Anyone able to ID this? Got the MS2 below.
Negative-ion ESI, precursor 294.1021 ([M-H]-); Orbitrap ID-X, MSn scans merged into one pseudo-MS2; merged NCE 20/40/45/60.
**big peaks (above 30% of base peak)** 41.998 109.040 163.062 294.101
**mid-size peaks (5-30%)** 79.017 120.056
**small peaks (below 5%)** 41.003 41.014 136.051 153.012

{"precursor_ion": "C12H16N5O2S-", "fragments": "153.012 C6H5N2OS-, 120.056 C6H6N3-, 109.040 C5H5N2O-, 41.998 CNO-", "formula": "C12H17N5O2S", "smiles": "COC(C)(C)c1nsc(NCc2nc(C)cc(=O)[nH]2)n1", "name": "2-({[3-(2-methoxypropan-2-yl)-1,2,4-thiadiazol-5-yl]amino}methyl)-6-methyl-3,4-dihydropyrimidin-4-one"}
